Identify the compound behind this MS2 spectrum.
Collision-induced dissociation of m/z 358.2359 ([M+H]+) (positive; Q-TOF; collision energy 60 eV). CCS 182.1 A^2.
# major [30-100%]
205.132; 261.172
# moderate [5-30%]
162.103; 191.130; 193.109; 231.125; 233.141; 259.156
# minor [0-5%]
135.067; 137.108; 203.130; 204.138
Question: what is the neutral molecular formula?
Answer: C18H27N7O
Question: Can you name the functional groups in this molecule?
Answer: alcohol; aniline nitrogen; piperidine; pyrimidine
Question: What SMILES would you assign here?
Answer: Cn1cnnc1CC1(O)CCCN(c2ccnc(N3CCCCC3)n2)C1
